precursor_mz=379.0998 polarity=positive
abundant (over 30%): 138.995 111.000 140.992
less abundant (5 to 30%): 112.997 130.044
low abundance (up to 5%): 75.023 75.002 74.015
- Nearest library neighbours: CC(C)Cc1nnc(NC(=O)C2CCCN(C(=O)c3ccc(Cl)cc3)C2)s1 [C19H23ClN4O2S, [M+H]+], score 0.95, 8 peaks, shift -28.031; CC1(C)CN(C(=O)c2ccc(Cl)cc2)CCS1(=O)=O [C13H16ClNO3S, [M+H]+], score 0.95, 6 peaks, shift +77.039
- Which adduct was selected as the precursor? [M+H]+
- Best-fit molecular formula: C17H19ClN4O2S
- Candidate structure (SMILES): CCc1nnc(NC(=O)C2CCCN(C(=O)c3ccc(Cl)cc3)C2)s1
- Instrument: Bruker timsTOF Pro 2
- CE: 60 eV
- Collision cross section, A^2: 188.4
